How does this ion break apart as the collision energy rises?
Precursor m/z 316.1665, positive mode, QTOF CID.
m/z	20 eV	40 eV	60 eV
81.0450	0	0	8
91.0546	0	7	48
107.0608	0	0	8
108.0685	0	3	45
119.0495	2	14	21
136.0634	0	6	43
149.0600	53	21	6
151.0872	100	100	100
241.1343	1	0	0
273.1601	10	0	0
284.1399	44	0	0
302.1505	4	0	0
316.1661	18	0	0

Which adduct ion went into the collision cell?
[M+H]+
Can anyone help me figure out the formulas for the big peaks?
284.1399 C16H18N3O2+; 151.0872 C8H11N2O+; 149.0600 C9H9O2+; 136.0634 C7H8N2O+; 119.0495 C8H7O+; 108.0685 C6H8N2+; 91.0546 C7H7+
Which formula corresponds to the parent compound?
C17H21N3O3
2D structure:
COC(=O)c1cccc(CNC(=O)c2cc(C(C)C)n(C)n2)c1
